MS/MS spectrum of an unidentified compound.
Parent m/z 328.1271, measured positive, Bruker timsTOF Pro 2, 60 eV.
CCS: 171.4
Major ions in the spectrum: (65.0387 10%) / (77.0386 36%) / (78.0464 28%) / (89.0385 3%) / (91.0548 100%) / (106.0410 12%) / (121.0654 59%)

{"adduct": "[M+H]+", "formula": "C15H16F3N3O2", "smiles": "COc1cccc(CN(C)C(=O)c2[nH]nc(C(F)(F)F)c2C)c1"}
